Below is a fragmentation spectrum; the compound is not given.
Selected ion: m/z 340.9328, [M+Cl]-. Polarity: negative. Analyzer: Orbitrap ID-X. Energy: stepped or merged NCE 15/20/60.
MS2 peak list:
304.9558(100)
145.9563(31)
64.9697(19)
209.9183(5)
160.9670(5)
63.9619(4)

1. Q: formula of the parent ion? C10H8Cl3N2O3S-
2. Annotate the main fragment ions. 304.9558 C10H7Cl2N2O3S-, 145.9563 C5H2Cl2N-, 64.9697 HO2S-
3. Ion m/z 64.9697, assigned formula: HO2S-
4. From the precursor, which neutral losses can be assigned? ClH (hydrogen chloride) to 304.9558
5. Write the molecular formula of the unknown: C10H8Cl2N2O3S
6. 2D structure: O=S(=O)(NCc1ccco1)c1cnc(Cl)c(Cl)c1
7. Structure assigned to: 5,6-dichloro-N-(furan-2-ylmethyl)pyridine-3-sulfonamide
